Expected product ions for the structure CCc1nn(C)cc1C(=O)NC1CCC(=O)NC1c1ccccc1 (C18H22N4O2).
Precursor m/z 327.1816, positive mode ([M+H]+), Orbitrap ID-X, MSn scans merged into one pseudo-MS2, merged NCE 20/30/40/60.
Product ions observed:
mz,intensity,formula
42.0338,13,C2H4N+
54.0338,10,C3H4N+
56.0494,8,C3H6N+
68.0494,8,C4H6N+
92.0494,15,C6H6N+
109.0759,21,C6H9N2+
137.0708,100,C7H9N2O+
173.1074,12,C11H13N2+
